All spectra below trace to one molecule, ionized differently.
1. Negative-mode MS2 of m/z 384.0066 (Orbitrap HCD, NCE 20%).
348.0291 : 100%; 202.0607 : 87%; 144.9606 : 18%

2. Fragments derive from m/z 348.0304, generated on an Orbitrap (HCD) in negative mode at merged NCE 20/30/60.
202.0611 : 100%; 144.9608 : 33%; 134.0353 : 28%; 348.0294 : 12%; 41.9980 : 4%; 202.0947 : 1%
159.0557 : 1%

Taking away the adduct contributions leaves 349.0372 from 384.0066 as [M+Cl]-, 349.0377 from 348.0304 as [M-H]-.
1. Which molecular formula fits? C16H13Cl2N3O2
2. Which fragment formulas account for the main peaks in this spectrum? from the [M+Cl]- precursor, 348.0291 C16H12Cl2N3O2-, 202.0607 C10H8N3O2-, 144.9606 C6H3Cl2-
3. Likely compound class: Benzoic acids and derivatives
4. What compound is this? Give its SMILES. O=C(Nc1ccnc(NC(=O)C2CC2)c1)c1c(Cl)cccc1Cl
